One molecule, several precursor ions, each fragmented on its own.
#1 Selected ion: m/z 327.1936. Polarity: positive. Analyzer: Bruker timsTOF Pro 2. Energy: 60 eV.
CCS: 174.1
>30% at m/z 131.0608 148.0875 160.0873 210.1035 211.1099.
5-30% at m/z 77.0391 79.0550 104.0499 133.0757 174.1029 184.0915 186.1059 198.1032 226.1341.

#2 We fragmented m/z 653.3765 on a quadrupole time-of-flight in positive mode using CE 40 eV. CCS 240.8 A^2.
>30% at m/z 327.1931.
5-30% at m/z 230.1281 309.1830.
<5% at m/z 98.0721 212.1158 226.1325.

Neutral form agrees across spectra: 326.1863 from 327.1936 as [M+H]+; 326.1846 from 653.3765 as [2M+H]+.
formula: C17H22N6O
fragments: from the [M+H]+ precursor, 226.1341 C14H16N3+; 210.1035 C13H12N3+; 160.0873 C9H10N3+; 148.0875 C8H10N3+; 131.0608 C8H7N2+
smiles: Cc1cc(C)c(C#N)c(N2CCCC(O)(Cc3nncn3C)C2)n1
name: 2-{3-hydroxy-3-[(4-methyl-4H-1,2,4-triazol-3-yl)methyl]piperidin-1-yl}-4,6-dimethylpyridine-3-carbonitrile
